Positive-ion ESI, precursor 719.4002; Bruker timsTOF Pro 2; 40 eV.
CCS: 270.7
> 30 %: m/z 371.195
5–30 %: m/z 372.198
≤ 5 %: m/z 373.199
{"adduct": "[2M+Na]+", "formula": "C19H28N2O4", "precursor_ion": "C38H56N4NaO8+"}
